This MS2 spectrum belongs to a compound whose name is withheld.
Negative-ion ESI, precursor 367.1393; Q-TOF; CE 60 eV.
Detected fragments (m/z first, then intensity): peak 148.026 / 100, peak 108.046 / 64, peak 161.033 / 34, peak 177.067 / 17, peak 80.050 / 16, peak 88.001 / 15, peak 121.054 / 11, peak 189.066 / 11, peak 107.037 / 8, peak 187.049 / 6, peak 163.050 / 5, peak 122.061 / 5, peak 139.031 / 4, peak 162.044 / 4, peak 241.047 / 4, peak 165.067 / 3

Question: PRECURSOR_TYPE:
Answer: [M-H]-
Question: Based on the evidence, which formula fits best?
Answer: C17H19F3N4O2
Question: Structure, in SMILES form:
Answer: Cc1cc(C(=O)N(C)CC2CCc3nc(C(F)(F)F)cn3C2)cc(O)n1
